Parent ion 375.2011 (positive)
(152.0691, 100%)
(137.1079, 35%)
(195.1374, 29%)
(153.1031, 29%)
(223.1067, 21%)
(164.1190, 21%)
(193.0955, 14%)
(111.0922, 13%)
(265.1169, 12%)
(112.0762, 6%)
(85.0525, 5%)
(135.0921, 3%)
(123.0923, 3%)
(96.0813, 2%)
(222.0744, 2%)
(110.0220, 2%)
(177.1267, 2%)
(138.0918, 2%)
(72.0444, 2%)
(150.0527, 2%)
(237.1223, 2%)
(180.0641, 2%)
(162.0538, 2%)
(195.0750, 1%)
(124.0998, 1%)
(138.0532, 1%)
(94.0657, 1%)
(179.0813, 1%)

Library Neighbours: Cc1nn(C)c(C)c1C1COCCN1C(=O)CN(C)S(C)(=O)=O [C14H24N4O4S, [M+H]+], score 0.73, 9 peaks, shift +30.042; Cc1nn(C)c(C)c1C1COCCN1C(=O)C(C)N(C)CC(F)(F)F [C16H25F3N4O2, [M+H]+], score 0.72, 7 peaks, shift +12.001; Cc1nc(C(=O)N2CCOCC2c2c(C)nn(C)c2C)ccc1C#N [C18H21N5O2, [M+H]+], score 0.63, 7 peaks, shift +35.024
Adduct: [M+H]+
Neutral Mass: 374.1930
Candidate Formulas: C19H29ClF2N2O (+0.5 ppm), C14H26F4N4O3 (-0.7 ppm), C17H25F3N4O2 (+2.3 ppm); 65 CHNOPSFCl formulas within 10 ppm
Formula: C17H25F3N4O2
Groups: lactam, tertiary amine, morpholine, pyrazole, trifluoromethyl
Smiles: Cc1nn(C)c(C)c1C1COCCN1C1CCCN(CC(F)(F)F)C1=O
Instrument: Bruker timsTOF Pro 2
Collision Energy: 40 eV
Ccs: 181.8
